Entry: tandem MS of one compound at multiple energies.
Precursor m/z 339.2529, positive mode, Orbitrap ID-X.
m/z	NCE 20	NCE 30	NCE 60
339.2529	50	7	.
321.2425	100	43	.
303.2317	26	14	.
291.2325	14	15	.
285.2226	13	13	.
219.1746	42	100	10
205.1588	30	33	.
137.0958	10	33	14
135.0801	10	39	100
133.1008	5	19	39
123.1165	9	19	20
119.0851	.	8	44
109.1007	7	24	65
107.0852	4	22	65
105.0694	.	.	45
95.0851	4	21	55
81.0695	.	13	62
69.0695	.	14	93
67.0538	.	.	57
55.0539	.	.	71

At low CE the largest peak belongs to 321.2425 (C20H33O3+); by high CE, 135.0801 (C9H11O+) is largest.
Adduct: [M+H]+
Formula: C20H34O4
Smiles: CC1=CC(=O)C2C(C)(C)CCCC2(C)C1CCC(C)(O)C(O)CO
